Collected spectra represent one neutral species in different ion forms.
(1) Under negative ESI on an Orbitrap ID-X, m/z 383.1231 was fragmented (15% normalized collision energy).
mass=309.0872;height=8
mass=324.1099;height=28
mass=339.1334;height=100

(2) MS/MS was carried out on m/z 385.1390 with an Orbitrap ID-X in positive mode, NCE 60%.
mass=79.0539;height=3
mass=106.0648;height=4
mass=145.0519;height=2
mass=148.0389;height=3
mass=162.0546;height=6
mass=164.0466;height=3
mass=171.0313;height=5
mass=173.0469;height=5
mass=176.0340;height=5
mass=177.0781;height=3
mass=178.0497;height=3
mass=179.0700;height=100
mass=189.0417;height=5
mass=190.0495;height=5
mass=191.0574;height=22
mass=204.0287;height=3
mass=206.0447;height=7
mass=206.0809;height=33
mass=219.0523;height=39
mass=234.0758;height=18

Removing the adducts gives 384.1304 from 383.1231 as [M-H]-; 384.1317 from 385.1390 as [M+H]+.
Q: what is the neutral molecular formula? C20H20N2O6. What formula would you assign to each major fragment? from the [M+H]+ precursor, 234.0758 C12H12NO4+, 219.0523 C11H9NO4+, 206.0809 C11H12NO3+, 191.0574 C10H9NO3+, 162.0546 C9H8NO2+. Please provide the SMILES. COc1cc2cc(C(=O)NC(C(=O)O)c3ccccc3)[nH]c2c(OC)c1OC.
